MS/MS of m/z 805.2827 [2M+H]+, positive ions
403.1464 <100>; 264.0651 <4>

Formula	C24H19FN2O3
Name	3-[(1,3-dioxo-2,3-dihydro-1H-isoindol-2-yl)methyl]-N-[(3-fluorophenyl)methyl]-N-methylbenzamide
Smiles	c1cccc2c1C(=O)N(Cc1cccc(C(=O)N(C)Cc3cccc(F)c3)c1)C2=O
Instrument	Bruker timsTOF Pro 2
Collision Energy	40 eV
Ccs	265.9
